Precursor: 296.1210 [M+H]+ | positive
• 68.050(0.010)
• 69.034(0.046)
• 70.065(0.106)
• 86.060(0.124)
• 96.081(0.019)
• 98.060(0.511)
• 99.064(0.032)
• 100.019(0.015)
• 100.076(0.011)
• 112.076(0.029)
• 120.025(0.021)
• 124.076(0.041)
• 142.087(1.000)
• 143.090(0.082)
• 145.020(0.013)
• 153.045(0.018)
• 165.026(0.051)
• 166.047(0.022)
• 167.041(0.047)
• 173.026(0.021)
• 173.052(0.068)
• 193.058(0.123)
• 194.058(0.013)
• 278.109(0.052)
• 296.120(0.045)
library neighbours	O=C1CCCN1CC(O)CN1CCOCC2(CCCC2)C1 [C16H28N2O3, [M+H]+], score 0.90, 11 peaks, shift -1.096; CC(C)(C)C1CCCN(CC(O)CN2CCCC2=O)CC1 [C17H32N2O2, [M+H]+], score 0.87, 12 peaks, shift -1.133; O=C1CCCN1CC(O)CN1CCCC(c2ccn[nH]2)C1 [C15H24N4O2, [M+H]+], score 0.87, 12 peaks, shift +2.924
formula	C14H15F2N3O2
smiles	N#Cc1cc(F)c(NCC(O)CN2CCCC2=O)c(F)c1
instrument	Bruker timsTOF Pro 2
collision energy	20/40/60 eV combined
ccs	165.6
